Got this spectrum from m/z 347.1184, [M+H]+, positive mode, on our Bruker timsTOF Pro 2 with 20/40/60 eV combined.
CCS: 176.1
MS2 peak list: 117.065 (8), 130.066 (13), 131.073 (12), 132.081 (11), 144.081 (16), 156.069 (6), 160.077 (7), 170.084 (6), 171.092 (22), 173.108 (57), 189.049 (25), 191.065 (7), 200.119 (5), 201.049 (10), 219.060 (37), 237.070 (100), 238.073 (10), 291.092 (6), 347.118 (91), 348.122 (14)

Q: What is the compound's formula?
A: C16H18N4O3S
Q: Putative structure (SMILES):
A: CCc1nc(CS(=O)(=O)c2nccn2-c2cccc(C)c2C)no1
